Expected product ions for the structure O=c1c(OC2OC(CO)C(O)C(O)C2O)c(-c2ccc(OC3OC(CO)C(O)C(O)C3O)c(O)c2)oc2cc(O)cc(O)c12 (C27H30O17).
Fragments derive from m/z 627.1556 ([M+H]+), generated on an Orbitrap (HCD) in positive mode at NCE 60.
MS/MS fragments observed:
69.0335: 3 C4H5O+ / 85.0284: 7 C4H5O2+ / 97.0285: 2 C5H5O2+ / 137.0234: 4 C7H5O3+ / 153.0184: 6 C7H5O4+ / 165.0184: 5 C8H5O4+ / 201.0547: 2 / 229.0499: 8 / 257.0446: 6 C14H9O5+ / 285.0396: 3 C15H9O6+ / 303.0501: 100 C15H11O7+
